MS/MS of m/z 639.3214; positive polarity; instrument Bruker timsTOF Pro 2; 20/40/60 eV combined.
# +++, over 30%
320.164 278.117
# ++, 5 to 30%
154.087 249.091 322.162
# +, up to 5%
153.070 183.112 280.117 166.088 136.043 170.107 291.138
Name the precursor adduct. [2M+H]+. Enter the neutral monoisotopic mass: 319.1566. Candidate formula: C13H25N3O4S. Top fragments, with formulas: 320.164 C13H26N3O4S+; 278.117 C10H20N3O4S+; 154.087 C8H12NO2+. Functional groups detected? amide; lactam; sulfonamide. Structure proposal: O=C1CCC(C(=O)NCCCN(C(C)C)S(C)(=O)=O)CN1.
